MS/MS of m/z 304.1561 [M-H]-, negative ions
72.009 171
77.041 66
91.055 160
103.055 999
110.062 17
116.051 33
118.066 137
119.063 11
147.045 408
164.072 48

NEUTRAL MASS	305.1627
CANDIDATE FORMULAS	C17H23NO4 (+2.2 ppm), C18H19N5 (-2.2 ppm), C15H20FN5O (-5.9 ppm), C14H27NO4S (-8.9 ppm), C12H21F2N5O2 (-9.7 ppm); 18 CHNOPSFCl formulas within 10 ppm
FORMULA	C17H23NO4
PRECURSOR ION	C17H22NO4-
FRAGMENTS	147.045 C9H7O2-; 103.055 C8H7-; 72.009 C2H2NO2-
SMILES	CC1CCC(CCC(=O)NC(Cc2ccccc2)C(=O)O)O1
INSTRUMENT	Bruker timsTOF Pro 2
COLLISION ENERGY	60 eV
CCS	177.5
